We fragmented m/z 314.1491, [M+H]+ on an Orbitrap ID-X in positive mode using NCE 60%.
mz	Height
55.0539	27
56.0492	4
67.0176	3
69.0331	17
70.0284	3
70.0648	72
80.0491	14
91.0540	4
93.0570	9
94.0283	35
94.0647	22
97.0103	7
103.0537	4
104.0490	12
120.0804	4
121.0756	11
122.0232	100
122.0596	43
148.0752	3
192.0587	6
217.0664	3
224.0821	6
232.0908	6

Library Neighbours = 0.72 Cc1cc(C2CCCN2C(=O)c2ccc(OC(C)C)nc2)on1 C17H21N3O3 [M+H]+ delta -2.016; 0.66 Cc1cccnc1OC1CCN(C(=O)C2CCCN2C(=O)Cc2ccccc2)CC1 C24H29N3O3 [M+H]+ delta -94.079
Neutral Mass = 313.1426
Candidate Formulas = C12H28ClN3S2 (+1.6 ppm), C17H19N3O3 (-2.6 ppm), C8H21FN7O3P (-3.0 ppm), C9H21ClFN7O2 (-3.5 ppm), C10H19N9OS (-4.8 ppm); 17 CHNOPSFCl formulas within 5 ppm
Formula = C17H19N3O3
Fragments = 122.0596 C7H8NO+; 122.0232 C6H4NO2+; 94.0647 C6H8N+; 94.0283 C5H4NO+; 55.0539 C4H7+
Groups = amide; alcohol; pyridine
Smiles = O=C(NCC(O)c1ccccn1)c1ccnc(OCC2CC2)c1
